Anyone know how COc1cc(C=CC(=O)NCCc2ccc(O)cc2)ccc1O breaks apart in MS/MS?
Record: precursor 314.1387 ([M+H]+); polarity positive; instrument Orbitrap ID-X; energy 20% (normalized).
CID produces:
mz INTENSITY Annotation
121.065 9.9 C8H9O+
145.029 2.1 C9H5O2+
177.055 100.0 C10H9O3+
314.139 39.4 C18H20NO4+
